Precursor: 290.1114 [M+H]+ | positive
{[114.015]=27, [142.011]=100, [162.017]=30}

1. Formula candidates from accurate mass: C12H14F3N3O2 (+1.1 ppm), C14H18ClF2NO (-1.3 ppm), C8H21FN3O3PS (+5.5 ppm), C14H21ClFNS (-9.0 ppm); 27 CHNOPSFCl formulas within 10 ppm
2. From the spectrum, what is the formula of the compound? C12H14F3N3O2
3. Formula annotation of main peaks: 162.017 C6H3F3NO+; 114.015 C5H2F2N+
4. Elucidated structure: N1CCN(C(=O)c2c[nH]c(C(F)(F)F)c2)C(C)(C)C1=O
5. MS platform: Bruker timsTOF Pro 2
6. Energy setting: 60 eV
7. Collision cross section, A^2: 163.5
